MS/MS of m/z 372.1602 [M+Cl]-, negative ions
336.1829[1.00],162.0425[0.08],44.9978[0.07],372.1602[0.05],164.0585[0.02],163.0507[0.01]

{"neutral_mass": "337.1903", "candidate_formulas": "C19H23N5O (+1.6 ppm), C11H24F5N5O (+2.1 ppm), C15H31NO5S (-4.4 ppm); 11 CHNOPSFCl formulas within 5 ppm", "formula": "C19H23N5O", "fragments": "336.1829 C19H22N5O-, 162.0425 C6H4N5O-", "smiles": "Cc1ccc(C2(CNc3nc4[nH]ncc4c(=O)[nH]3)CCCC2)c(C)c1", "instrument": "Orbitrap ID-X", "collision_energy": "NCE 15/20/60 merged"}
